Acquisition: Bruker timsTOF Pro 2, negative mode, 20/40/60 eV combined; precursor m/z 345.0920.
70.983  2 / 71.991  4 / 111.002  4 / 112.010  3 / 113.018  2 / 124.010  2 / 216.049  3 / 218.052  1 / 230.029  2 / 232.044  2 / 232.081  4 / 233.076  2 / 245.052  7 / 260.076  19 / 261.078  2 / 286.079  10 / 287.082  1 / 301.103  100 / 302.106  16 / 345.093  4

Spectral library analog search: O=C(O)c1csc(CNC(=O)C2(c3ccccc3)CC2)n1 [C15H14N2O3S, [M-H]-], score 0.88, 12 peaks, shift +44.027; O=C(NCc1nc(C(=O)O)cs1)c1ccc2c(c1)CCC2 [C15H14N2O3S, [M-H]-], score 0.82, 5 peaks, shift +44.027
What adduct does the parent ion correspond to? [M-H]-
Formula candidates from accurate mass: C17H18N2O4S (+1.6 ppm), C20H15ClN4 (+2.2 ppm), C14H22N2O4S2 (-8.2 ppm), C9H16F6N2O5 (+8.5 ppm); 94 CHNOPSFCl formulas within 10 ppm
Chemical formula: C17H18N2O4S
Characteristic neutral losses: CO2 (carbon dioxide) to 301.103
Output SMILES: COc1cc(C2(C(=O)NCc3nc(C(=O)O)cs3)CC2)ccc1C
